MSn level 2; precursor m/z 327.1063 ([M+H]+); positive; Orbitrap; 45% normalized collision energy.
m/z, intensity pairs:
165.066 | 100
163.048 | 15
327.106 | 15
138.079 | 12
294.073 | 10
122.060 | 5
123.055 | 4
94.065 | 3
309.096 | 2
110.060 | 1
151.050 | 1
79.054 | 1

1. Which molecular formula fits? C14H13F3N4O2
2. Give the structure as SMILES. COc1cc(CNC(=O)c2cc(C(F)(F)F)nc(C)n2)ccn1
3. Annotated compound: N-[(2-Methoxypyridin-4-yl)methyl]-2-methyl-6-(trifluoromethyl)pyrimidine-4-carboxamide
